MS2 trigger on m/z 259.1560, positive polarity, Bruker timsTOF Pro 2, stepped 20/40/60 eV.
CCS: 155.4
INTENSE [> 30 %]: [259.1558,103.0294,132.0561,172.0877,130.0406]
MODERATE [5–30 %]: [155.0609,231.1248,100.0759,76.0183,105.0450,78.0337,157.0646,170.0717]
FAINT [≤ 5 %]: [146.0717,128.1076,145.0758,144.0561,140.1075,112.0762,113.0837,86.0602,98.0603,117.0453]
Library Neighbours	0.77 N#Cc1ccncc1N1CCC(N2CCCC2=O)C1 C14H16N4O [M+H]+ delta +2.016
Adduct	[M+H]+
Candidate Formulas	C14H18N4O (+2.6 ppm), C12H23N2O2P (-3.8 ppm), C14H26S2 (+4.4 ppm), C13H23ClN2O (-4.5 ppm), C7H15FN10 (+8.5 ppm); 10 CHNOPSFCl formulas within 10 ppm
Formula	C14H18N4O
Groups	tertiary amine; nitrile; pyridine; morpholine; pyrrolidine
Smiles	N#Cc1ccncc1N1CCC(N2CCOCC2)C1
Name	3-[3-(morpholin-4-yl)pyrrolidin-1-yl]pyridine-4-carbonitrile
